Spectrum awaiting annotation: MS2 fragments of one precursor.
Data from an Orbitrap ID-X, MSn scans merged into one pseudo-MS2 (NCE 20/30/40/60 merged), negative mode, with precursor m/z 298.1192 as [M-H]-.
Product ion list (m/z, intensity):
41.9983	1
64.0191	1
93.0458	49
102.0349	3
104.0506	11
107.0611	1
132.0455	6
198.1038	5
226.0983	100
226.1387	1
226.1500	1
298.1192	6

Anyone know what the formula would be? C16H17N3O3
Propose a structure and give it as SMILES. Cc1cc(C(=O)N(CCC(=O)O)Cc2ccccc2)ncn1
